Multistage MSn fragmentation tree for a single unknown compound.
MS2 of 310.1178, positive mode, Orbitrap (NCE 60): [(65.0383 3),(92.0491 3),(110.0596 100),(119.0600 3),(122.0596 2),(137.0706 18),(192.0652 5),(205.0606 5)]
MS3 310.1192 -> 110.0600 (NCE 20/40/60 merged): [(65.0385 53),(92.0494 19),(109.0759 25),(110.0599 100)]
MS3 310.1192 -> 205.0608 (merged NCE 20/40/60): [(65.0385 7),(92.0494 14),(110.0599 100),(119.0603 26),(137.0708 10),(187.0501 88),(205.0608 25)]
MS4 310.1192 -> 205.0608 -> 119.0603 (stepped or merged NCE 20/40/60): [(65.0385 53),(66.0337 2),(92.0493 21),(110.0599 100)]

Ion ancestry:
C17H16N3O3+ -(C11H8N2O2)-> C6H8NO+
{"adduct": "[M+H]+", "formula": "C17H15N3O3", "smiles": "COc1ccc(NC(=O)c2cnc3c(C)cccn3c2=O)cc1"}
